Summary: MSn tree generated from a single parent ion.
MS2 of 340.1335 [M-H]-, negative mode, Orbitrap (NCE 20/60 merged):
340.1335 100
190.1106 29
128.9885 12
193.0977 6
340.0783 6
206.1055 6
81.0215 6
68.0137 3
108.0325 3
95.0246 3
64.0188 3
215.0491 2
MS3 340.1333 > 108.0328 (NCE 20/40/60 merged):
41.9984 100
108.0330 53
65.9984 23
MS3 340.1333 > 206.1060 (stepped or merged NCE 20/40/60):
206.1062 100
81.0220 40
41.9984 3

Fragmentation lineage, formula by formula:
C15H22N3O4S- -(C10H18NO3S)-> C5H4N2O-
FORMULA	C15H23N3O4S
SMILES	O=C(NC1CCCCC1)c1cc(S(=O)(=O)N2CCOCC2)c[nH]1
